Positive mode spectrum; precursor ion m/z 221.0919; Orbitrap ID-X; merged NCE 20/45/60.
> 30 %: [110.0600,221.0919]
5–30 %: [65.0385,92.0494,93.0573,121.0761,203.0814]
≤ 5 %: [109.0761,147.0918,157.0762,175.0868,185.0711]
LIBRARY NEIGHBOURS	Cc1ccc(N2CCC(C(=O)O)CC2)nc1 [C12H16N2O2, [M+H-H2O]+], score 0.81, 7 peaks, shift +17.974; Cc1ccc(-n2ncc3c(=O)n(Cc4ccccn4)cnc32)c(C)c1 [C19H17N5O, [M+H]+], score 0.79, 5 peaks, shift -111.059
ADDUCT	[M+H]+
NEUTRAL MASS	220.0848
FORMULA	C11H12N2O3
SMILES	O=C(O)C1CC(=O)N(Cc2ccccn2)C1
